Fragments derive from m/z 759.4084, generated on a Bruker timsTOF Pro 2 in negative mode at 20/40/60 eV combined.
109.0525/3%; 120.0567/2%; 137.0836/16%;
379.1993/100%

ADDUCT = [2M-H]-
FORMULA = C19H24N8O
RDBE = 12
SMILES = C(=O)(Cc1c(C)nn(-c2nc(C)cc(C)n2)c1C)NC1(c2nnc[nH]2)CCC1
